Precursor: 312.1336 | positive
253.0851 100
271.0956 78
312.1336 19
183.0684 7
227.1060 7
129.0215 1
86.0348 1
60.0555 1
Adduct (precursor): [M+H]+
Anyone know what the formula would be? C12H18ClN7O
Fragment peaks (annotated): 271.0956 C9H14ClN7O+, 253.0851 C11H14ClN4O+, 227.1060 C10H16ClN4+
Annotated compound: n,n-hexamethyleneamiloride
2D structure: NC(N)=NC(=O)c1nc(Cl)c(N2CCCCCC2)nc1N
MS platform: Orbitrap ID-X
Collision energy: 30% (normalized)
